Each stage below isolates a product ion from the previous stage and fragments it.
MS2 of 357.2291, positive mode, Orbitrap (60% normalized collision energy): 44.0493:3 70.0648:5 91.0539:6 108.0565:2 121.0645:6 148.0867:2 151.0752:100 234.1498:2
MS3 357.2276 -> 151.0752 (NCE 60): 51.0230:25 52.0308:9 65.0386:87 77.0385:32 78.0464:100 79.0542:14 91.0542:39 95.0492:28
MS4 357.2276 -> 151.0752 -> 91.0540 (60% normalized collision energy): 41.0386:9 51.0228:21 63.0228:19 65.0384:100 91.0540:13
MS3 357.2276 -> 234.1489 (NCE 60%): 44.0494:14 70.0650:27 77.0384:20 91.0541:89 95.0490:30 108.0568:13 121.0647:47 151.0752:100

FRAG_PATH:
C20H29N4O2+ -(C11H18N4)-> C9H11O2+ -(C2H4O2)-> C7H7+
C20H29N4O2+ -(C6H9N3)-> C14H20NO2+
Q: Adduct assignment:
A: [M+H]+
Q: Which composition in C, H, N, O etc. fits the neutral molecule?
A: C20H28N4O2
Q: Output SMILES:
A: COc1cc(CN2CCCC(N(C)c3ncc(C)cn3)C2)cc(OC)c1
Q: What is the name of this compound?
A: N-{1-[(3,5-dimethoxyphenyl)methyl]piperidin-3-yl}-N,5-dimethylpyrimidin-2-amine
